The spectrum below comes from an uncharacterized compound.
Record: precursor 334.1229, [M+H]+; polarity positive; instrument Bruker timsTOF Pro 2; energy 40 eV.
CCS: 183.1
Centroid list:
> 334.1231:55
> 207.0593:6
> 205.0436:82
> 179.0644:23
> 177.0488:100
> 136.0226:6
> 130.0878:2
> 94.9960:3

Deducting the [M+H]+ adduct from the precursor gives 334.1229 - 1.0073 = 333.1156 Da.
68 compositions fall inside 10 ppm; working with C16H19N3O3S (+2.7 ppm; RDBE 9).
Consistent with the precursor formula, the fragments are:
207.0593 C10H11N2OS+, loss of C6H9NO2
205.0436 C10H9N2OS+, loss of C6H11NO2
179.0644 C9H11N2S+, loss of C7H9NO3
177.0488 C9H9N2S+, loss of C7H11NO3
Interpreted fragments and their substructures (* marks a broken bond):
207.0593 *C(=O)c1sc2nc(C)nc(C)c2c1C
205.0436 *C(=O)c1sc2nc(C)nc(C)c2c1C
179.0644 *c1sc2nc(C)nc(C)c2c1C
177.0488 *c1sc2nc(C)nc(C)c2c1C
This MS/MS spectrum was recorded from Cc1nc(C)c2c(C)c(C(=O)N3CCC(C(=O)O)CC3)sc2n1, which has the formula C16H19N3O3S.
